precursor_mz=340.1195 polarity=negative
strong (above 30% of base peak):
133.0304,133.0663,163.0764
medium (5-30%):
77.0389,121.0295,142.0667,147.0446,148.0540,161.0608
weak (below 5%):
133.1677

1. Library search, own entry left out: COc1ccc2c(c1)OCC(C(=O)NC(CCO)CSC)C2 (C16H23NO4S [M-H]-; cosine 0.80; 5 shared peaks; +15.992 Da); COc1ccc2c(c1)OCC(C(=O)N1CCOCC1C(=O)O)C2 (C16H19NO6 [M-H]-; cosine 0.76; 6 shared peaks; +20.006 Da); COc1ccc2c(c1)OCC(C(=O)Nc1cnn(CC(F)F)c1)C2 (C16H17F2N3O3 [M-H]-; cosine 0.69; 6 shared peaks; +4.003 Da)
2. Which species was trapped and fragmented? [M-H]-
3. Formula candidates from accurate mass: C19H19NO5 (+1.3 ppm), C17H21F2NO2S (+2.0 ppm), C14H17F2N5O3 (-9.3 ppm); 61 CHNOPSFCl formulas within 10 ppm
4. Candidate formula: C19H19NO5
5. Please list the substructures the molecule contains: carboxylic acid, amide, methoxy, benzene ring
6. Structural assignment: COc1ccc2c(c1)OCC(C(=O)NCc1cccc(C(=O)O)c1)C2
7. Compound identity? 3-{[(7-methoxy-3,4-dihydro-2H-1-benzopyran-3-yl)formamido]methyl}benzoic acid
8. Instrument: Bruker timsTOF Pro 2
9. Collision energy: 60 eV
10. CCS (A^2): 194.3
